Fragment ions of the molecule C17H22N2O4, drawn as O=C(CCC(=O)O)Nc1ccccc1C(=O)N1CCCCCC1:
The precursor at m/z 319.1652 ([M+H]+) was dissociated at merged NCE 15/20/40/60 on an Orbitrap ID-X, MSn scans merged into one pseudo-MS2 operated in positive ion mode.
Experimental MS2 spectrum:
51.0229 (4, C4H3+), 55.0178 (29, C3H3O+), 55.0543 (35, C4H7+), 77.0385 (4, C6H5+), 92.0494 (7, C6H6N+), 100.1119 (100, C6H14N+), 120.0444 (13, C7H6NO+), 132.0443 (17, C8H6NO+), 146.0600 (7, C9H8NO+), 174.0550 (55, C10H8NO2+), 202.0499 (78, C11H8NO3+), 220.0607 (57, C11H10NO4+)
